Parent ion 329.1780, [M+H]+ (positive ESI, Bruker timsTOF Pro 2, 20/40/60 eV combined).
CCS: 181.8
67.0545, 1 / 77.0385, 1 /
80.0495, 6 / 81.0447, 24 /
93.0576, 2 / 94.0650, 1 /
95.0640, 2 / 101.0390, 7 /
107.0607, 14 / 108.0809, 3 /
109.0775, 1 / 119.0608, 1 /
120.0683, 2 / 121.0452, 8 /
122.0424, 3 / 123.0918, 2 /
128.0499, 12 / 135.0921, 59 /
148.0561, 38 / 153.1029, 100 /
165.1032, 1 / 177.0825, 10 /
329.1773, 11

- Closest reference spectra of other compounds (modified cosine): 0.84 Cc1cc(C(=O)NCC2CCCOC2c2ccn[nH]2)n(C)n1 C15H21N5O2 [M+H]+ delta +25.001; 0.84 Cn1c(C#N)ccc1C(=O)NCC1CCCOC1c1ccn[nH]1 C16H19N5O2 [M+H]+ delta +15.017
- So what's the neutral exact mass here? 328.1699
- Formulas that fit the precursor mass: C18H21FN4O (+2.4 ppm), C11H29N4O3PS (+2.8 ppm), C15H31ClFO2P (-8.2 ppm); 40 CHNOPSFCl formulas within 10 ppm
- What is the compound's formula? C18H21FN4O
- Best-matching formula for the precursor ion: C18H22FN4O+
- Top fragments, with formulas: 153.1029 C8H13N2O+; 148.0561 C9H7FN+; 135.0921 C8H11N2+
- IHD? 10
- Report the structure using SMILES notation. CC(NCC1CCCOC1c1ccn[nH]1)c1ccc(C#N)c(F)c1
